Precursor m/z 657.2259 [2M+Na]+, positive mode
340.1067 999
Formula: C16H16FN3O3
Instrument: Bruker timsTOF Pro 2
Collision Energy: stepped 20/40/60 eV
Ccs: 232.3
